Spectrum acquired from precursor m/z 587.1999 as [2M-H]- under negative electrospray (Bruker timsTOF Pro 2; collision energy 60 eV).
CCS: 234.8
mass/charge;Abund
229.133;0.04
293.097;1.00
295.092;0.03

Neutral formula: C14H18N2O3S. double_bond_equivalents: 7.
